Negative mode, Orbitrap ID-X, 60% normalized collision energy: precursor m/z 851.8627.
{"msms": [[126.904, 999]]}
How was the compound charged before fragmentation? [M+HCOO]-. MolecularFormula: C18H24I3N3O9. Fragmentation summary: 126.904 I-. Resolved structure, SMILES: O=C(NCC(O)CO)c1c(I)c(C(=O)NCC(O)CO)c(I)c(N(CCO)C(=O)CO)c1I. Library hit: ioversol.
